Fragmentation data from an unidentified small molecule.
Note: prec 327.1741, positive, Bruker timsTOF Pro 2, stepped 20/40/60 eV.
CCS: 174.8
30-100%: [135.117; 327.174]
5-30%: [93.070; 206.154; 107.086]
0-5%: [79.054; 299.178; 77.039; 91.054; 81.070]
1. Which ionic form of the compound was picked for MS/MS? [M+H]+
2. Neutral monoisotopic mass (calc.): 326.1664
3. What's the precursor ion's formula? C16H27N2O3S+
4. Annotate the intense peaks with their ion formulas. 299.178 C15H27N2O2S+; 206.154 C13H20NO+; 135.117 C10H15+; 107.086 C8H11+; 93.070 C7H9+; 79.054 C6H7+
5. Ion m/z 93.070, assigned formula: C7H9+
6. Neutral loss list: CO (carbon monoxide) to 299.178
7. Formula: C16H26N2O3S
8. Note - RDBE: 5
9. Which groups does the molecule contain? amide, sulfonamide
10. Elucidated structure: O=C(NCCN1CCCS1(=O)=O)C12CC3CC(CC(C3)C1)C2
